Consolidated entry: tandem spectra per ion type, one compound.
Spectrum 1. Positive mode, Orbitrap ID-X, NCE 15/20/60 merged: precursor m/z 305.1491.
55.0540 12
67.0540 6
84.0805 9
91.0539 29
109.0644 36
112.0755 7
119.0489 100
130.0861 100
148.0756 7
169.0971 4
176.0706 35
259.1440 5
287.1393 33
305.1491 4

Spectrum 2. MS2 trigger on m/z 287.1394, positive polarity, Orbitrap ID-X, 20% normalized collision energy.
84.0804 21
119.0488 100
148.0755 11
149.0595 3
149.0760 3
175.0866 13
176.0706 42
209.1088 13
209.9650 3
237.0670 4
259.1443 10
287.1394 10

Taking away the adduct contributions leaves 304.1418 from 305.1491 as [M+H]+; 304.1427 from 287.1394 as [M+H-H2O]+.
1. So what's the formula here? C16H20N2O4
2. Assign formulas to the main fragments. from the [M+H]+ precursor, 287.1393 C16H19N2O3+, 176.0706 C10H10NO2+, 130.0861 C6H12NO2+, 119.0489 C8H7O+, 109.0644 C7H9O+
3. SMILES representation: O=C(O)C1(CNC(=O)CNC(=O)c2cccc(C)c2)CCC1
